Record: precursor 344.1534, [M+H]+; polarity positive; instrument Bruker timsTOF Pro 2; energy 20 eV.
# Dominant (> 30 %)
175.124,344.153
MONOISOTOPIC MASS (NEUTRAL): 343.1451
What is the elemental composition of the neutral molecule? C19H22ClN3O
Formula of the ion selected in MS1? C19H23ClN3O+
MS2 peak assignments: 175.124 C11H15N2+
What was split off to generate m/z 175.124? C8H8ClNO
Suggested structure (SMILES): CC(C(=O)NCc1ccc(Cl)cc1)N1CCC(c2cccnc2)C1
